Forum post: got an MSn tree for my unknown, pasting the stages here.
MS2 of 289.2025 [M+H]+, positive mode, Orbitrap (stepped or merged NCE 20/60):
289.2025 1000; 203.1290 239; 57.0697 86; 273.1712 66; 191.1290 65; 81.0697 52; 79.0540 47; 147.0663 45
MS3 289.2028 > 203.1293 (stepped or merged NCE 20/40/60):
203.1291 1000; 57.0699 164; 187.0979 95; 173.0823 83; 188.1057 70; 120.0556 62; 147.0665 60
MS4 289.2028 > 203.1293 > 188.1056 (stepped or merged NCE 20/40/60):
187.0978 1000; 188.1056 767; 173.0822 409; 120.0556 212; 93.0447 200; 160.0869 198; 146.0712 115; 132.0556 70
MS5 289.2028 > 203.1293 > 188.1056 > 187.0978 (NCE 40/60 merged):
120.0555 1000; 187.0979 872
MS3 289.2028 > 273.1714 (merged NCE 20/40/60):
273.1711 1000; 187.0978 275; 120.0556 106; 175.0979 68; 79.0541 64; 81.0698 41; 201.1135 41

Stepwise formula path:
C16H25N4O+ -(C5H10O)-> C11H15N4+ -(CH3)-> C10H12N4+ -(H)-> C10H11N4+
C16H25N4O+ -(CH4)-> C15H21N4O+
FORMULA: C16H24N4O
SMILES: CC(C)(C)c1cc2c(N3CCC(CO)CC3)nccn2n1
